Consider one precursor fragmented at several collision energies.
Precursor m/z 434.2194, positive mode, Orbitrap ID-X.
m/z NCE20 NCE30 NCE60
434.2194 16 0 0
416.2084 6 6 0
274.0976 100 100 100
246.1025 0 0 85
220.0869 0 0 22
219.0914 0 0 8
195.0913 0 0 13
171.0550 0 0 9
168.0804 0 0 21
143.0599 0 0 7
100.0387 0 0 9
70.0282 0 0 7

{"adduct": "[M+H]+", "formula": "C24H27N5O3", "smiles": "O=C(CCCCCCNC(=O)c1cnc(N(c2ccccc2)c2ccccc2)nc1)NO"}
